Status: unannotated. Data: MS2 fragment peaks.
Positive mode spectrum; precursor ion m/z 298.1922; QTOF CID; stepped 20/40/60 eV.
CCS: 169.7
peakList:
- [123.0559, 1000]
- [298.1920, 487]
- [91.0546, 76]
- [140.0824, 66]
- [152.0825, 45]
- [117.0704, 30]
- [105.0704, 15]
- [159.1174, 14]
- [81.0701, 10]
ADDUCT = [M+H]+
FORMULA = C18H23N3O
SMILES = Cc1cc(C(=O)N2CCCC2(C)Cc2ccccc2)nn1C
